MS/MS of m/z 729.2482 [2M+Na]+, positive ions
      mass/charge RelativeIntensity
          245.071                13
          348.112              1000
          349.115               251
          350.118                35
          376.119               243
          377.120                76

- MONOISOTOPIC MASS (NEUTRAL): 353.1288
- Predicted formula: C18H16FN5O2
- Product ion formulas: 376.119 C18H16FN5NaO2+
- 2D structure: CC(C(=O)N1CCOc2cc(F)ccc21)n1nnc(-c2ccccc2)n1
- MS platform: Bruker timsTOF Pro 2
- Energy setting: 40 eV
- CCS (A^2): 256.5
